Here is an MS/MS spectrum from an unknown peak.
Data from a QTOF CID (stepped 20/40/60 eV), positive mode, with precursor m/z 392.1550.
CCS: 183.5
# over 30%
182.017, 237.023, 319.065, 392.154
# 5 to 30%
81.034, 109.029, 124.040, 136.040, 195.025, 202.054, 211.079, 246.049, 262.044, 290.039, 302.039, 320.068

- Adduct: [M+H]+
- Elemental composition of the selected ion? C20H24ClFN3O2+
- Which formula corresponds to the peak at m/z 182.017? C9H6ClFN+
- What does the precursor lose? C4H11N (diethylamine) to 319.065
- Provide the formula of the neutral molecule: C20H23ClFN3O2
- Ring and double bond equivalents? 10
- What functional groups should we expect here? amide; tertiary amine; benzene ring; indole; furan; aryl fluoride; aryl chloride
- Any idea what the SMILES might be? CCN(CC)Cc1ccc(C(=O)NCCc2c[nH]c3cc(F)c(Cl)cc23)o1
